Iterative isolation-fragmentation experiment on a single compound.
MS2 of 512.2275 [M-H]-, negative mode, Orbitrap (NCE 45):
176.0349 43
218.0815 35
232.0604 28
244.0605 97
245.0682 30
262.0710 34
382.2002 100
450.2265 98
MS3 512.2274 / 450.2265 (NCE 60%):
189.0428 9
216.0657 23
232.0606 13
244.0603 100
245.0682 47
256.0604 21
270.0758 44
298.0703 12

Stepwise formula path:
C28H34NO8-, minus CH2O3 gives C27H32NO5-
1. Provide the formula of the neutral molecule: C28H35NO8
2. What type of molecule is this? Amino acids, peptides, and analogues
3. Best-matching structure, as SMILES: CC(C)=CCCC1(C)Oc2cc3c(c4c2C2C(O4)C(C)(O)CCC21)CN(C(CCC(=O)O)C(=O)O)C3=O
